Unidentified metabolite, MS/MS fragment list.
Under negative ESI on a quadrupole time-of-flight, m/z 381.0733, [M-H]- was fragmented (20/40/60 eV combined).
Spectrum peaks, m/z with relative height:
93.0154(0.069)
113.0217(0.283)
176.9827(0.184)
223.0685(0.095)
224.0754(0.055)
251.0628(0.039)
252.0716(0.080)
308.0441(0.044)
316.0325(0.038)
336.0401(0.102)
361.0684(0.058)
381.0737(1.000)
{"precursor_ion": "C17H15F2N2O4S-", "fragments": "361.0684 C17H14FN2O4S-, 336.0401 C15H10F2N2O3S-, 308.0441 C14H10F2N2O2S-, 176.9827 C6H3F2O2S-, 113.0217 C6H3F2-", "neutral_losses": "FH (hydrogen fluoride) to 361.0684", "formula": "C17H16F2N2O4S", "rdbe": "10", "smiles": "COCN1C(=O)CCc2cc(NS(=O)(=O)c3ccc(F)cc3F)ccc21"}
